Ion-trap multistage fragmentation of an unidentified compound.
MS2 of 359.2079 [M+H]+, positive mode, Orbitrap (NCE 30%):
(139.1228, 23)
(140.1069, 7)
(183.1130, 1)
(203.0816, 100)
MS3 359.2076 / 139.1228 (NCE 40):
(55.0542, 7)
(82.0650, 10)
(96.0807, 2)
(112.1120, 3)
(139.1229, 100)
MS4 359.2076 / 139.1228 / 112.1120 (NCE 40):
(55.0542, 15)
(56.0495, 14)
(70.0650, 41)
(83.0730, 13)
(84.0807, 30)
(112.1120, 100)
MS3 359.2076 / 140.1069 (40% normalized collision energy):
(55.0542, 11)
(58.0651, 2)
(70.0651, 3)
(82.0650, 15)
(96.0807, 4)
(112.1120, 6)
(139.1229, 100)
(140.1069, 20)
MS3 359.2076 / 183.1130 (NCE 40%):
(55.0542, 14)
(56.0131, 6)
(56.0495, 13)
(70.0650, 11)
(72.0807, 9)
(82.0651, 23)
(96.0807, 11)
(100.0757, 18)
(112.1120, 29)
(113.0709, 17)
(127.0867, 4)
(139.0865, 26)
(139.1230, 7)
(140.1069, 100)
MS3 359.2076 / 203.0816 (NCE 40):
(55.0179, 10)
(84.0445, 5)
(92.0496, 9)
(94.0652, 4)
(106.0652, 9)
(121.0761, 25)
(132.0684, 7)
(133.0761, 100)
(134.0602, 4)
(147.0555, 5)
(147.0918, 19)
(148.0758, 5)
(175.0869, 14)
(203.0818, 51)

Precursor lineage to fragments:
C19H27N4O3+, minus C11H12N2O3 gives C8H15N2+, minus CHN gives C7H14N+
C19H27N4O3+, minus C11H13N3O2 gives C8H14NO+
C19H27N4O3+, minus C10H12N2O gives C9H15N2O2+
C19H27N4O3+, minus C8H16N2O gives C11H11N2O2+
FORMULA	C19H26N4O3
SMILES	CC(CNC(=O)c1ccc2c(c1)NC(=O)CCN2C)N1CCCCC1=O
